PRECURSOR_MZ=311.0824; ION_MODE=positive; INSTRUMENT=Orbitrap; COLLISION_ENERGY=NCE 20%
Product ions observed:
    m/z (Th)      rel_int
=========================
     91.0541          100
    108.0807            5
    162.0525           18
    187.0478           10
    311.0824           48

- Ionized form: [M+H]+
- Enter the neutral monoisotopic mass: 310.0752
- Assign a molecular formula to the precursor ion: C15H14F3N2S+
- Interpreted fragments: 162.0525 C7H7F3N+; 108.0807 C7H10N+; 91.0541 C7H7+
- Fragment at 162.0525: C7H7F3N+
- Which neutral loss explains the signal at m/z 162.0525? C8H7NS
- Are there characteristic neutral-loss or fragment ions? 91.0541 = benzyl/tropylium
- Suggest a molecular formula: C15H13F3N2S
- Rings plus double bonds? 9
- What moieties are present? aniline nitrogen; benzene ring; trifluoromethyl
- Identify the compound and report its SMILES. FC(F)(F)c1cccc(NC(=S)NCc2ccccc2)c1
